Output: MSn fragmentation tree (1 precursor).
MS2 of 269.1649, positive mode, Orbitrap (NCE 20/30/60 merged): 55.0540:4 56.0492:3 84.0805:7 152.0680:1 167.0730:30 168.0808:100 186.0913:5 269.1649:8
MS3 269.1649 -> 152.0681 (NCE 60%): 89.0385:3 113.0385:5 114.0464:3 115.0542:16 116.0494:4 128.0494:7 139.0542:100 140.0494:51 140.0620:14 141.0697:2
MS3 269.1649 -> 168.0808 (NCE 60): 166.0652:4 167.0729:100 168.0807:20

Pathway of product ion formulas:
C17H21N2O+ -(C5H11NO)-> C12H10N+
Determine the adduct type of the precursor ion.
[M+H]+
Neutral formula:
C17H20N2O
Deduced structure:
c1ccc(C(OC2CCNCC2)c2ccccn2)cc1
